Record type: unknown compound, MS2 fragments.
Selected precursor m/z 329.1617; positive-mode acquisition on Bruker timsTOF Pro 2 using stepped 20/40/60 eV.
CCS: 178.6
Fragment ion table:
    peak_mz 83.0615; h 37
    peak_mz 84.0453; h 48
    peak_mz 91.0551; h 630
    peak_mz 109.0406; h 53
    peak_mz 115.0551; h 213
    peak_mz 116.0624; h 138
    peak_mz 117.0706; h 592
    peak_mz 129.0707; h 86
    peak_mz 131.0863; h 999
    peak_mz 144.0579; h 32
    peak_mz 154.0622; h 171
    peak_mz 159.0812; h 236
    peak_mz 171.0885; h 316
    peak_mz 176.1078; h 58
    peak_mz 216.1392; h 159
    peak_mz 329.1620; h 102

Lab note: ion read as [M+H]+, so M = 329.1617 - 1.0073 = 328.1544 Da.
Accurate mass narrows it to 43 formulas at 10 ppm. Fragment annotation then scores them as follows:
C14H21FN4O4 -0.8 ppm, 100%
C17H20N4O3 +2.7 ppm, 100%
C12H21ClN8O +5.3 ppm, 100%
C11H21N8O2P +5.8 ppm, 100%
Equal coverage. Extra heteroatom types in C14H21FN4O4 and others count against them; C17H20N4O3 stands (+2.7 ppm, RDBE 10).
Diagnostic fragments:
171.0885 C6H11N4O2+, loss of C11H10O
159.0812 C11H11O+, loss of C6H10N4O2
154.0622 C6H8N3O2+, loss of C11H13NO
131.0863 C10H11+, loss of C7H10N4O3
117.0706 C9H9+, loss of C8H12N4O3
115.0551 C9H7+, loss of C8H14N4O3
91.0551 C7H7+, loss of C10H14N4O3; benzyl/tropylium
Substructure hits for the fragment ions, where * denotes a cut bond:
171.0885 *NC(C)(C)c1noc(C(N)=O)n1
159.0812 *C(=O)CC1CC1c1ccccc1
154.0622 *C(C)(C)c1noc(C(N)=O)n1
131.0863 *CC1CC1c1ccccc1
Identified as CC(C)(NC(=O)CC1CC1c1ccccc1)c1noc(C(N)=O)n1 (molecular formula C17H20N4O3).
